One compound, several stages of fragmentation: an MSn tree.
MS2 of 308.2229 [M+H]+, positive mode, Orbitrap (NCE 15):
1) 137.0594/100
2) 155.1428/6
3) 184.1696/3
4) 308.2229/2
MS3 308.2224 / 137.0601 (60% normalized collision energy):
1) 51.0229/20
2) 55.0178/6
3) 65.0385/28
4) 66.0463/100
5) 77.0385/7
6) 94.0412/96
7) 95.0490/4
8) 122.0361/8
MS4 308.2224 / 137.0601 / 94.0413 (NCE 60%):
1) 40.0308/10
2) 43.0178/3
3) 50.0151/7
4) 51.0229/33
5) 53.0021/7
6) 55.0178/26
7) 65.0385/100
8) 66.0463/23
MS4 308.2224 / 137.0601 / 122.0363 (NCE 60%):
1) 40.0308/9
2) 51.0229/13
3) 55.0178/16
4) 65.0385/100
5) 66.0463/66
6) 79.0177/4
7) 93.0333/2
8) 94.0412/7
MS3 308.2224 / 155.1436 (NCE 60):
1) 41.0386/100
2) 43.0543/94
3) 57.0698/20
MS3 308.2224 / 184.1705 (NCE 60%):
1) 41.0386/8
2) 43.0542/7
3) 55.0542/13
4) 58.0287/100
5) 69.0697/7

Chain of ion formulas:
C18H30NO3+, minus C10H21NO gives C8H9O2+, minus C2H3O gives C6H6O+
C18H30NO3+, minus C10H21NO gives C8H9O2+, minus CH3 gives C7H6O2+
C18H30NO3+, minus C8H11NO2 gives C10H19O+
C18H30NO3+, minus C7H8O2 gives C11H22NO+
FORMULA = C18H29NO3
SMILES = CCCCCCCCCC(=O)NCc1ccc(O)c(OC)c1
NAME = n-vanillyldecanamide
REPORTED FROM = Capsicum annuum
